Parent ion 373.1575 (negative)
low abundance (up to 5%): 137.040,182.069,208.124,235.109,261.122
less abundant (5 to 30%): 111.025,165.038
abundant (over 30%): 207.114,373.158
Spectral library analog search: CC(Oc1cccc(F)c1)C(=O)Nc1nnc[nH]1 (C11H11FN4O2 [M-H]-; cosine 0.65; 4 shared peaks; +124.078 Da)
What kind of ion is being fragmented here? [M-H]-
Give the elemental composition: C20H23FN2O4
Best-matching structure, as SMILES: Cc1occc1C(=O)NC1CCN(C(=O)C(C)Oc2cccc(F)c2)CC1
Known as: N-{1-[2-(3-fluorophenoxy)propanoyl]piperidin-4-yl}-2-methylfuran-3-carboxamide
Instrument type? Bruker timsTOF Pro 2
Collision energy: 20 eV
Collision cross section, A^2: 196.7
